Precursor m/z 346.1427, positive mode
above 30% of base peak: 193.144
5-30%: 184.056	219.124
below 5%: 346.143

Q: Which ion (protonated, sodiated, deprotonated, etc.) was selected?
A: [M+H]+
Q: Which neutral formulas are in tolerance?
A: C17H20ClN5O (-0.6 ppm), C15H16FN7O2 (+1.4 ppm), C13H29FNO2PS2 (-2.1 ppm), C22H19NO3 (-3.1 ppm), C16H24ClNO5 (+3.3 ppm); 30 CHNOPSFCl formulas within 5 ppm
Q: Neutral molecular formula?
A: C17H20ClN5O
Q: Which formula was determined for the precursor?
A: C17H21ClN5O+
Q: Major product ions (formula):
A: 219.124 C11H15N4O+, 193.144 C10H17N4+
Q: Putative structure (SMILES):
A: Cc1cc(N2CCCC2)nc(CNC(=O)Nc2ccccc2Cl)n1
Q: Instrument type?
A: Orbitrap ID-X
Q: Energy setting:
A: NCE 30
